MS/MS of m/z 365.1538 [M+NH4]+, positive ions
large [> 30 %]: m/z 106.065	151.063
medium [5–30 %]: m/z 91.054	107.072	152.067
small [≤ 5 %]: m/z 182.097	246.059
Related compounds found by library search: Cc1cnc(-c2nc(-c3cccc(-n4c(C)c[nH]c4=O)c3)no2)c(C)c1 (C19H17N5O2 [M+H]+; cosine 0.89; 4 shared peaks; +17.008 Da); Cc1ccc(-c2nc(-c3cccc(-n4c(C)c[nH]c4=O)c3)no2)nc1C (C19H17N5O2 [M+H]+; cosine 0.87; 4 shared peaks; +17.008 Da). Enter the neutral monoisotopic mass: 347.1191. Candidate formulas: C18H21NO4S (+2.4 ppm), C14H21NO9 (-4.8 ppm), C11H18FN7O3S (+6.9 ppm); 73 CHNOPSFCl formulas within 10 ppm. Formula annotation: C18H21NO4S. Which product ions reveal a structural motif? 91.054 = benzyl/tropylium. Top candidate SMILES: CC(C)(C)c1ccccc1S(=O)(=O)Nc1cccc(CC(=O)O)c1. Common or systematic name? 2-[3-(2-tert-butylbenzenesulfonamido)phenyl]acetic acid. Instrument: Bruker timsTOF Pro 2. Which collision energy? 40 eV. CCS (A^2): 186.8.
